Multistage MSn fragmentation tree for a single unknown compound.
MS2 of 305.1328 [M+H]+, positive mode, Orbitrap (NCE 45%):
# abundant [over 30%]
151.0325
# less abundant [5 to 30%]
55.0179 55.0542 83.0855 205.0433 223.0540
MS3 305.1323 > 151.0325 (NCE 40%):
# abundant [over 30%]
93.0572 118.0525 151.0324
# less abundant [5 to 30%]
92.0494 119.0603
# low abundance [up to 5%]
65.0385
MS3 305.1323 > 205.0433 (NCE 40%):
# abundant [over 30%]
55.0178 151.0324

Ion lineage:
C16H21N2O2S+ -(C9H14O2)-> C7H7N2S+
C16H21N2O2S+ -(C6H12O)-> C10H9N2OS+
1. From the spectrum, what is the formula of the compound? C16H20N2O2S
2. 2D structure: O=C(O)CCSc1nc2ccccc2n1C1CCCCC1
